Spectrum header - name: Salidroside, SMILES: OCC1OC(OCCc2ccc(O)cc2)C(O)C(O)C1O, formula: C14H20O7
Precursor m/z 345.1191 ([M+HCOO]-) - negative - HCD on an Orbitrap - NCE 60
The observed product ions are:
strong (>30%): 44.998 [CHO2-] 59.013 [C2H3O2-]
medium (5-30%): 71.014 [C3H3O2-] 119.050 [C8H7O-]
weak (<5%): 85.029 [C4H5O2-] 89.024 [C3H5O3-]
